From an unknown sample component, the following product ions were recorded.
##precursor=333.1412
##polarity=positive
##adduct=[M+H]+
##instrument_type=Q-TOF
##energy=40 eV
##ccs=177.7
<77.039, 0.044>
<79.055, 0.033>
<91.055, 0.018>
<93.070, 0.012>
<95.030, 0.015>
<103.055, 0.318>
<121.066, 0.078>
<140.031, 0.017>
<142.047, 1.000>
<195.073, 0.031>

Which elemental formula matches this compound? C18H18F2N2O2
Which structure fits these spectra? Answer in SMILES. O=C1C(NC(CO)c2ccccc2)CCN1c1c(F)cccc1F
